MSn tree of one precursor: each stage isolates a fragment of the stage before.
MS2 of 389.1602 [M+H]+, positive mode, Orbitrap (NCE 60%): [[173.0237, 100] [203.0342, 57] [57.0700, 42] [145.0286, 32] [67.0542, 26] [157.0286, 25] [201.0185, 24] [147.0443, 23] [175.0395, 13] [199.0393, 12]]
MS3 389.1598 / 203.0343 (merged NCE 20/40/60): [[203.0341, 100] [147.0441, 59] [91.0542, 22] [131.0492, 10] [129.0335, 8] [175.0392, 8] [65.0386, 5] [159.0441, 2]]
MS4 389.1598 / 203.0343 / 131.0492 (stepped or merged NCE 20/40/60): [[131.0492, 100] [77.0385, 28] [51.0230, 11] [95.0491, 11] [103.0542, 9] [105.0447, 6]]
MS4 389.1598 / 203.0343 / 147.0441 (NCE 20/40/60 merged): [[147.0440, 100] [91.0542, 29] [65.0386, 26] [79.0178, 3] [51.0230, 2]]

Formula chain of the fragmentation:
C21H25O7+, minus C10H18O3 gives C11H7O4+, minus C2O2 gives C9H7O2+
Question: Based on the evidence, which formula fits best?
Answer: C21H24O7
Question: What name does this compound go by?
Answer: Heraclenol 2'-O-isovalerate
Question: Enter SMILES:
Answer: CC(C)CC(=O)OC(COc1c2occc2cc2ccc(=O)oc12)C(C)(C)O
